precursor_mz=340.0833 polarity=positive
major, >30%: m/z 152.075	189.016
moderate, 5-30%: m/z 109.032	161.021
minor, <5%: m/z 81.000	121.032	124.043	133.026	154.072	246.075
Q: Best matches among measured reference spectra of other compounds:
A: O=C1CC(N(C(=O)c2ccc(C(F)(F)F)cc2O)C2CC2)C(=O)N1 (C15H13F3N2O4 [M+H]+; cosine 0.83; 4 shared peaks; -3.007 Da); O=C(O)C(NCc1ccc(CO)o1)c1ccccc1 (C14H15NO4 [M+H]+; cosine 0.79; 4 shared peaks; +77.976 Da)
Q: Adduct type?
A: [M+H]+
Q: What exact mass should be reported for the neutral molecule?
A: 339.0752
Q: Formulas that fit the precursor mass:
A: C9H20Cl2FN3O5 (-1.1 ppm), C13H16F3NO4S (+2.4 ppm), C16H13N5O2S (-8.8 ppm); 90 CHNOPSFCl formulas within 10 ppm
Q: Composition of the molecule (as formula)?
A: C13H16F3NO4S
Q: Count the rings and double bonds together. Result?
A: 5
Q: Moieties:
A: amide; sulfone; phenol; benzene ring; trifluoromethyl
Q: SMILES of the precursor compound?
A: CCS(=O)(=O)CCN(C)C(=O)c1ccc(C(F)(F)F)cc1O
Q: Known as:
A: N-[2-(ethanesulfonyl)ethyl]-2-hydroxy-N-methyl-4-(trifluoromethyl)benzamide
Q: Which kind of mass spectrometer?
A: Bruker timsTOF Pro 2
Q: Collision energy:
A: 40 eV
Q: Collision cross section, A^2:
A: 169.9
